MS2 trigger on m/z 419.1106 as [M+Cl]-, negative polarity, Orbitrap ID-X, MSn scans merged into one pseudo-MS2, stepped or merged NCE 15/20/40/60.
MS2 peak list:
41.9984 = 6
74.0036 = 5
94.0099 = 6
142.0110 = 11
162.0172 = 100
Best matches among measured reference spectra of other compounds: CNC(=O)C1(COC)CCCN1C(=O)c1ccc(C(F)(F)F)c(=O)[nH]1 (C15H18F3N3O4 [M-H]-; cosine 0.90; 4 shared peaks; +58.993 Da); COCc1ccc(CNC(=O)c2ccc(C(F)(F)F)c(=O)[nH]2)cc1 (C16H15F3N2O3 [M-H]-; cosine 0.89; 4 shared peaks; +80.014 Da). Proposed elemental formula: C17H19F3N4O3. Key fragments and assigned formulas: 162.0172 C6H3F3NO-; 142.0110 C6H2F2NO-; 74.0036 C5N-; 41.9984 CNO-. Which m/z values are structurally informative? 41.9984 = cyanate. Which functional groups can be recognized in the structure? amide; pyridine; pyrazole; trifluoromethyl. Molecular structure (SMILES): CC1Cc2c(C(=O)NCCOc3ncccc3C(F)(F)F)n[nH]c2C(C)O1.
